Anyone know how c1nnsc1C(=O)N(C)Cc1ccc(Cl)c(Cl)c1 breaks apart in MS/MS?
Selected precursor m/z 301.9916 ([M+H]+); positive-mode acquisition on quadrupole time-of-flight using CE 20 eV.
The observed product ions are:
158.977	676
161.973	82
244.975	130
248.966	40
248.980	32
301.993	999
Ion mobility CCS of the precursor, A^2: 167.3
